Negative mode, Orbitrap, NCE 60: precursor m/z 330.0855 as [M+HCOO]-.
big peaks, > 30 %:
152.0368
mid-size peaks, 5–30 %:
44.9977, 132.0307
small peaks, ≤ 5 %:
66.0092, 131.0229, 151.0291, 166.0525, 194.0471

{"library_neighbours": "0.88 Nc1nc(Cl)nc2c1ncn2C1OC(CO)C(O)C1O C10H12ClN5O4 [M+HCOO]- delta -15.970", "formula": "C10H12FN5O4", "precursor_ion": "C11H13FN5O6-", "class": "Nucleosides, nucleotides, and analogues > Purine nucleosides", "groups": "alcohol; imidazole; pyrimidine; aryl fluoride", "smiles": "Nc1nc(F)nc2c1ncn2C1OC(CO)C(O)C1O", "name": "Fludarabine"}
